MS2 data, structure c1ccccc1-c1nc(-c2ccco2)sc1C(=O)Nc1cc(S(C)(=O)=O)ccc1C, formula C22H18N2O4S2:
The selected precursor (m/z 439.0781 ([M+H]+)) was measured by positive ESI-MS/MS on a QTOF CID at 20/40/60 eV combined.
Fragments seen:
<mz_array>89.040 133.012 182.061 198.038 200.054 226.033 228.049 254.029 439.080</mz_array>
<intensity_array>26 250 22 21 48 61 114 722 1000</intensity_array>
<annotation>"C7H5+" "" "" "C12H8NS+" "C12H10NS+" "C13H8NOS+" "C13H10NOS+" "" "C22H19N2O4S2+"</annotation>
